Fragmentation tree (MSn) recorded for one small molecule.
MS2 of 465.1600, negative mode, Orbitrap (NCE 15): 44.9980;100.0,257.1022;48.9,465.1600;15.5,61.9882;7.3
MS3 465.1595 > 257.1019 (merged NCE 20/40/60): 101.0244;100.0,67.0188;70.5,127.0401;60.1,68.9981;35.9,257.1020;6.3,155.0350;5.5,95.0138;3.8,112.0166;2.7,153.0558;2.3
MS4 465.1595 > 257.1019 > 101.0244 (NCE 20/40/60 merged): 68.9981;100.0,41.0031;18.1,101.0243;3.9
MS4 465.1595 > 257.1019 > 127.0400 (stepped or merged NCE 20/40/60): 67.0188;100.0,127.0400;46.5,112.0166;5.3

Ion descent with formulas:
C19H29O13- -(C7H12O7)-> C12H17O6- -(C8H12O3)-> C4H5O3-
C19H29O13- -(C7H12O7)-> C12H17O6- -(C6H10O3)-> C6H7O3-
Adduct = [M+HCOO]-
Formula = C18H28O11
Class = Organic oxygen compounds > Organooxygen compounds > Carbohydrates and carbohydrate conjugates
Smiles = COC(=O)C1=COC(OC2OC(CO)C(O)C(O)C2O)C2C(C)OC(OC)CC12
